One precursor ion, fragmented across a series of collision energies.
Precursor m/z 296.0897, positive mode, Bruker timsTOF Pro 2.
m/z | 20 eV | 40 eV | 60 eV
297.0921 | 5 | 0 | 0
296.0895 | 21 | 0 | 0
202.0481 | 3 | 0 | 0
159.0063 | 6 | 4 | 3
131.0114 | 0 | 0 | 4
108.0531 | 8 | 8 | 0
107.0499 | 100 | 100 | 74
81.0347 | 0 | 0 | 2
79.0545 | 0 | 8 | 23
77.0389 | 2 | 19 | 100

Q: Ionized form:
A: [M+H]+
Q: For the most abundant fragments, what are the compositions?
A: 79.0545 C6H7+; 77.0389 C6H5+
Q: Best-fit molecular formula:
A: C15H12F3NO2
Q: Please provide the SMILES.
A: CN(Cc1cccc(O)c1)C(=O)c1ccc(F)c(F)c1F
